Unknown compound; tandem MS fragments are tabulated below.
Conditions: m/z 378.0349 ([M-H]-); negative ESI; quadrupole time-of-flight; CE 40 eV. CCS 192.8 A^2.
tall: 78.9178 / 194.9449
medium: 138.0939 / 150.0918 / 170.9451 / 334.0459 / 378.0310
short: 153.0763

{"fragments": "334.0459 C16H17BrNO2-, 194.9449 C8H4BrO-, 150.0918 C9H12NO-, 138.0939 C8H12NO-, 78.9178 Br-", "diagnostic_ions": "78.9178 = bromide", "formula": "C17H18BrNO4", "smiles": "O=C(O)CCC1CCCN(C(=O)c2cc3cccc(Br)c3o2)C1"}
